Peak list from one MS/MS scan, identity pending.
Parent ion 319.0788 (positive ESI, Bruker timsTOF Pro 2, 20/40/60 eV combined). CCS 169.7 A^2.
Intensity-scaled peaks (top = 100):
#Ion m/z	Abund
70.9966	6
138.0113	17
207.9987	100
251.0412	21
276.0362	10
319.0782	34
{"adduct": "[M+H]+", "neutral_mass": "318.0706", "precursor_ion": "C15H16ClN4S+", "fragments": "251.0412 C12H12ClN2S+, 207.9987 C10H7ClNS+", "formula": "C15H15ClN4S", "rdbe": "10", "groups": "secondary amine; benzene ring; pyrazole; thiazole; aryl chloride", "smiles": "Clc1ccccc1-c1nc(CNCCn2cccn2)cs1"}
